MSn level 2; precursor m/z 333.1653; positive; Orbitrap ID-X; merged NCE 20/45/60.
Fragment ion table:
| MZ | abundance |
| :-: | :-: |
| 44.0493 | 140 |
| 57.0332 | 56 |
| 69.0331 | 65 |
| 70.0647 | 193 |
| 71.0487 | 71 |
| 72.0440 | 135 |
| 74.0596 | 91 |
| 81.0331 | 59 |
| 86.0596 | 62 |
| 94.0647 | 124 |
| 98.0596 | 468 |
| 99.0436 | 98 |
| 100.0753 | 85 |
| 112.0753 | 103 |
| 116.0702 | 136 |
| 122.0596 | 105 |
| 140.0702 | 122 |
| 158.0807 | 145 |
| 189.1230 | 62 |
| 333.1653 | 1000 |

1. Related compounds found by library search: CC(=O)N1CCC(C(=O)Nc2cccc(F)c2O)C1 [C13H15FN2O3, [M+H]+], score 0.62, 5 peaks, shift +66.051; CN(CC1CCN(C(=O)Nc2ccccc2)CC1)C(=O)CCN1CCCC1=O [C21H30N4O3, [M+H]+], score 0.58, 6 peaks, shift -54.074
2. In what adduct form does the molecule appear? [M+H]+
3. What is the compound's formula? C14H24N2O7
4. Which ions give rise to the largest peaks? 158.0807 C7H12NO3+, 116.0702 C5H10NO2+, 98.0596 C5H8NO+, 70.0647 C4H8N+, 44.0493 C2H6N+
5. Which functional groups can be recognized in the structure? ketone, alcohol, secondary amine
6. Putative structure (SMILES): CC1CC(=O)C2(O)OC3C(NC)C(O)C(NC)C(O)C3OC2O1
7. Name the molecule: Spectinomycin
